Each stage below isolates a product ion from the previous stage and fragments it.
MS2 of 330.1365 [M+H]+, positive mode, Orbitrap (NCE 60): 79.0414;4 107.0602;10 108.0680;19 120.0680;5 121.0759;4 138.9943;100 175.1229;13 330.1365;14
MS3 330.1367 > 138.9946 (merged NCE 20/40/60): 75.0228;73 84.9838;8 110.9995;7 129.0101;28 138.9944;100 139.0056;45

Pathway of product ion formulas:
C18H21ClN3O+ -(C11H17N3)-> C7H4ClO+
- Which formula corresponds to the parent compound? C18H20ClN3O
- Predicted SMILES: O=C(NCC1CCN(c2ccncc2)CC1)c1ccccc1Cl
- Compound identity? 2-chloro-N-{[1-(pyridin-4-yl)piperidin-4-yl]methyl}benzamide
